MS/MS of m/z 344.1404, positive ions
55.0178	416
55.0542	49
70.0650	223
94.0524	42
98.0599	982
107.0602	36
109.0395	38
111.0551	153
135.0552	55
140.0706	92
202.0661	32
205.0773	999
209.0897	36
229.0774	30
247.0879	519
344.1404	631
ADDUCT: [M+H]+
CANDIDATE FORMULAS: C11H26N3O5PS (+0.1 ppm), C18H18FN3O3 (-0.3 ppm), C10H22FN5O5S (+1.6 ppm), C14H27Cl2NO4 (+4.1 ppm), C15H25ClF3NS (-5.0 ppm); 32 CHNOPSFCl formulas within 5 ppm
FORMULA: C18H18FN3O3
RDBE: 11
GROUPS: amide, lactam, benzene ring, pyridine, aryl fluoride
SMILES: O=C(CC1CCCC(=O)N1)Nc1ccc(Oc2ccccc2F)nc1
INSTRUMENT: Orbitrap ID-X
COLLISION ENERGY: NCE 20/30/60 merged
